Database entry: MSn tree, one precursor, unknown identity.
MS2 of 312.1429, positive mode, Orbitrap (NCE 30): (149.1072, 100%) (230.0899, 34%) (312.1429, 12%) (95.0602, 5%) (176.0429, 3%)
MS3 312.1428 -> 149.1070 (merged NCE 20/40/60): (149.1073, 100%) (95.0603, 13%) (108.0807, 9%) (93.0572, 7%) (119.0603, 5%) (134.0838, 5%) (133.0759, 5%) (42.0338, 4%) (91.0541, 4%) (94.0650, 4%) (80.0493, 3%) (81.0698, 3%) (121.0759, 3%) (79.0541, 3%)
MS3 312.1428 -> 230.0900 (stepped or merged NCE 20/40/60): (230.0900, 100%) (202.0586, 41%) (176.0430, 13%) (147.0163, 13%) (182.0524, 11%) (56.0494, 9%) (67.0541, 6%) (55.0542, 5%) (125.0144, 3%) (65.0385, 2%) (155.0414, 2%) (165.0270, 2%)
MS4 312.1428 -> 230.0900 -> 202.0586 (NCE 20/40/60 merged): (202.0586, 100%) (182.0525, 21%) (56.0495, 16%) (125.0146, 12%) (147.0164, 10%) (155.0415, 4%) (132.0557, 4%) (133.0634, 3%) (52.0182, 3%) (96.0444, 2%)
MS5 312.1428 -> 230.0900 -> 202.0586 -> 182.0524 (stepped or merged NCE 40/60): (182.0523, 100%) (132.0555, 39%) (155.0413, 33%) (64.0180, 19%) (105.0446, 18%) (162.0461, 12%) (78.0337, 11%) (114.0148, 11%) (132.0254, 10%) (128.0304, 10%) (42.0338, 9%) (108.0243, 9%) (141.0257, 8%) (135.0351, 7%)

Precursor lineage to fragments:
C14H17F3N5+ -(C5H4F3N3)-> C9H13N2+
C14H17F3N5+ -(C4H6N2)-> C10H11F3N3+ -(C2H4)-> C8H7F3N3+ -(FH)-> C8H6F2N3+
{"adduct": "[M+H]+", "formula": "C14H16F3N5", "smiles": "Cn1cc(C2CCCCN2c2cc(C(F)(F)F)ncn2)cn1"}
